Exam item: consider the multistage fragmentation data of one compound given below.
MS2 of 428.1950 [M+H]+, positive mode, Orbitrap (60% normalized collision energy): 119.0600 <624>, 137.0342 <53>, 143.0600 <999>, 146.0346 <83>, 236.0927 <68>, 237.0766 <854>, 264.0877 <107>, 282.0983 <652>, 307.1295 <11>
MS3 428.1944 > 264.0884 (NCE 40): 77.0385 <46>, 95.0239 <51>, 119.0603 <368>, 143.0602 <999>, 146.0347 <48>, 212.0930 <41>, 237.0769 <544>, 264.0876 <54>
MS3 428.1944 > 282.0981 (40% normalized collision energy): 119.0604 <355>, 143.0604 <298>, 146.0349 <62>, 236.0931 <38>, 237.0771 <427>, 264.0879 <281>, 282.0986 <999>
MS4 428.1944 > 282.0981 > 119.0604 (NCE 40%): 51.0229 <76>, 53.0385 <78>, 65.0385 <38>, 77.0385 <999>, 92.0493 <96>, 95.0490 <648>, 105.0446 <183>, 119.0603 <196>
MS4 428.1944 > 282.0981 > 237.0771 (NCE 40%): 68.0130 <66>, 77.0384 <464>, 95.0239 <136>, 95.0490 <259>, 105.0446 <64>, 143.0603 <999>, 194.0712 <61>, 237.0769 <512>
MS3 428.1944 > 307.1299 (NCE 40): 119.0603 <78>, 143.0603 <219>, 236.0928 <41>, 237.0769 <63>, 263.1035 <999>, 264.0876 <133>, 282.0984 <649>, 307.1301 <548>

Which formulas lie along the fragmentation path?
C22H22N9O+ -(C8H12N4)-> C14H10N5O+
C22H22N9O+ -(C6H7N3)-> C16H15N6O+
Question: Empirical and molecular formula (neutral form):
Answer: C22H21N9O
Question: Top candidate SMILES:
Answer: O=C(c1cn(-c2cc(Nc3ccccc3)ncn2)cn1)N1CCN(c2ncccn2)CC1
Question: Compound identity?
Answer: N-PHENYL-6-{4-[4-(PYRIMIDIN-2-YL)PIPERAZINE-1-CARBONYL]-1H-IMIDAZOL-1-YL}PYRIMIDIN-4-AMINE
